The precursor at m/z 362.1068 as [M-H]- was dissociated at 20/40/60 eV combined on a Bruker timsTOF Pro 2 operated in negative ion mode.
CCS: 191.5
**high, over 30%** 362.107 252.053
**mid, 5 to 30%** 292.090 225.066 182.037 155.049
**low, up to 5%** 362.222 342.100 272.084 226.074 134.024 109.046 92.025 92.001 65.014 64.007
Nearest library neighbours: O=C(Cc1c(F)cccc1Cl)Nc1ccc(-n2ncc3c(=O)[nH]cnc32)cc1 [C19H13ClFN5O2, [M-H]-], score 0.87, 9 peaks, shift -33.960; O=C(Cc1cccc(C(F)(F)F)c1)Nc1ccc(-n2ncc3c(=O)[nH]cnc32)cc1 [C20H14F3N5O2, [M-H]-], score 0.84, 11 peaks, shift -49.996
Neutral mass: 363.1132
Give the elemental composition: C19H14FN5O2
Precursor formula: C19H13FN5O2-
Key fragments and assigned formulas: 342.100 C19H12N5O2-; 252.053 C12H6N5O2-
Degree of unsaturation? 15
Give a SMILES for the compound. c1cc(NC(=O)Cc2ccccc2F)ccc1-n1ncc2c(=O)[nH]cnc21
